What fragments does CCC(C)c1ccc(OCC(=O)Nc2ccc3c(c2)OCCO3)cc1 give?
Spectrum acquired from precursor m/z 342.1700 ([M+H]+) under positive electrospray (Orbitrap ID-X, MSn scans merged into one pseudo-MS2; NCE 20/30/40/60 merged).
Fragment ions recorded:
80.0493 19 C5H6N+
108.0443 23 C6H6NO+
149.0596 29
163.1116 20 C11H15O+
164.0705 100 C9H10NO2+
192.0654 18 C10H10NO3+
286.1074 19 C16H16NO4+
342.1695 37 C20H24NO4+
